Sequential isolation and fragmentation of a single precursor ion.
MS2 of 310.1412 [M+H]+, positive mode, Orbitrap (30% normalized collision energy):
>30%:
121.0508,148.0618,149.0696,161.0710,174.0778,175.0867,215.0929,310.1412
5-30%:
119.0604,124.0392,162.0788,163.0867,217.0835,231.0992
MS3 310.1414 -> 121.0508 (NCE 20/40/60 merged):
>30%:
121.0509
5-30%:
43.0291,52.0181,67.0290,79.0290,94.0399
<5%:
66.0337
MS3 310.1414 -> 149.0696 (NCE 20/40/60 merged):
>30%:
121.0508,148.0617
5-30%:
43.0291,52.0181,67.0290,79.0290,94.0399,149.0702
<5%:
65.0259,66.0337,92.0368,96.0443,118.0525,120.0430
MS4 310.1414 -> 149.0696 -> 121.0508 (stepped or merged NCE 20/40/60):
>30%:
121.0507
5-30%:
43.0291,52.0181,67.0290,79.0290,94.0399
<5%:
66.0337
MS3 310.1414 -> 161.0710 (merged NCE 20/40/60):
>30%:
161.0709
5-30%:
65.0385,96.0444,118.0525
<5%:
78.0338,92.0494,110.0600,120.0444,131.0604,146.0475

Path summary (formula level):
C15H16N7O+ -(C10H11N3O)-> C5H5N4+
C15H16N7O+ -(C9H9N2O)-> C6H7N5+ -(CH2N)-> C5H5N4+
C15H16N7O+ -(C6H7N5)-> C9H9N2O+
Question: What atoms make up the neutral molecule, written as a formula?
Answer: C15H15N7O
Question: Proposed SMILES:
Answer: CN(C(=O)c1ccccn1)C1CN(c2ccc3nncn3n2)C1
